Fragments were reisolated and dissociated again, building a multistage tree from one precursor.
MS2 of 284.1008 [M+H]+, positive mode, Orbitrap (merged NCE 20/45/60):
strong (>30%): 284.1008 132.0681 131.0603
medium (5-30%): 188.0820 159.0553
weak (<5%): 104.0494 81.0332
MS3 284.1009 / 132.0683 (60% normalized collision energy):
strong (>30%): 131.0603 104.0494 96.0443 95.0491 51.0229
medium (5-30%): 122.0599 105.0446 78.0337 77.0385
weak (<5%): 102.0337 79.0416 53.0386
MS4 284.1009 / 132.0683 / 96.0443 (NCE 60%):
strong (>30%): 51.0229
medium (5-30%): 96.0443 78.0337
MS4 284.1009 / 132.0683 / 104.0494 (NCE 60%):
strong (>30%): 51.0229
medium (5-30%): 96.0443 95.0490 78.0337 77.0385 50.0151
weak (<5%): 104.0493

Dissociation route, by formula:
C13H13F3N3O+, minus C5H5F3NO gives C8H8N2+, minus CH2N gives C7H6N+
{"formula": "C13H12F3N3O", "smiles": "N1(C(=O)Cc2c[nH]c3ncccc23)CC(C(F)(F)F)C1"}
